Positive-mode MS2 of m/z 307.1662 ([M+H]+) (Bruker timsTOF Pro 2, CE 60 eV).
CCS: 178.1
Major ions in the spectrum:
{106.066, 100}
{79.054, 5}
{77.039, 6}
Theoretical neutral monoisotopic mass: 306.1580
What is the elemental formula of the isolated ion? C16H23N2O4+
What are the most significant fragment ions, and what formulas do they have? 106.066 C7H8N+, 79.054 C6H7+, 77.039 C6H5+
Deduce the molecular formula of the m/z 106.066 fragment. C7H8N+
What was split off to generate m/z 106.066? C9H15NO4
Motif-indicating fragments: 77.039 = phenyl
Neutral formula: C16H22N2O4
Compute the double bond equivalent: 7
List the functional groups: ester, amide, benzene ring
Connectivity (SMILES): O(CC)C(=O)CN(CC)C(=O)Cc1ccc(NC(C)=O)cc1
Title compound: ethyl 2-[2-(4-acetamidophenyl)-N-ethylacetamido]acetate
